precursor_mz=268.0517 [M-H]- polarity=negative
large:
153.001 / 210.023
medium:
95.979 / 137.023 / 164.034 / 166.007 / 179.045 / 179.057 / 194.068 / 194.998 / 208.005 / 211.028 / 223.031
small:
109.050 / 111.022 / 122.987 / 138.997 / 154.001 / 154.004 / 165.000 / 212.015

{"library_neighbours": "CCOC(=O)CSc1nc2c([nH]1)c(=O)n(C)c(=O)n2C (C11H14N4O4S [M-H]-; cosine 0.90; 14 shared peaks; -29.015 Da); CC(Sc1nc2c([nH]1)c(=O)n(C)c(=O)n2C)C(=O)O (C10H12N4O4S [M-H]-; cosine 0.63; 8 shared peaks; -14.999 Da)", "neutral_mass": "269.0583", "candidate_formulas": "C9H11N5O3S (+2.7 ppm), C7H13F2N5S2 (+3.5 ppm), C7H13F5NO2P (-5.3 ppm), C8H14Cl2FN5 (-7.6 ppm); 28 CHNOPSFCl formulas within 10 ppm", "formula": "C9H11N5O3S", "smiles": "O=c1n(C)c(=O)c2[nH]c(SCC(N)=O)nc2n1C", "name": "2-[(1,3-dimethyl-2,6-dioxo-2,3,6,7-tetrahydro-1H-purin-8-yl)sulfanyl]acetamide", "instrument": "Bruker timsTOF Pro 2", "collision_energy": "40 eV", "ccs": "156.5"}
